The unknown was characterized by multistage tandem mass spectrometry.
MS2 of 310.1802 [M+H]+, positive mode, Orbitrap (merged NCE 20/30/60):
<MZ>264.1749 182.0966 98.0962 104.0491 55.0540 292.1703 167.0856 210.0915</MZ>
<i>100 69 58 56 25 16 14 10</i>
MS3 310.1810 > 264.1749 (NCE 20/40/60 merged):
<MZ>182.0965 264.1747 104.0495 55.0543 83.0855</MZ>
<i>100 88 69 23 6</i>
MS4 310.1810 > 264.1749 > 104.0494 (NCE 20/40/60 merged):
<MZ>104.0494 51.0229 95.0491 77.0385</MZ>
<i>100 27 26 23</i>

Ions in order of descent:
C20H24NO2+ -(CH2O2)-> C19H22N+ -(C12H16)-> C7H6N+
Formula: C20H23NO2
Canonical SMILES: O=C(NC1CCCCC1)C(O)(c1ccccc1)c1ccccc1
Record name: Benzenamine, N-cyclohexyl-alpha-hydroxy-alpha-phenyl-
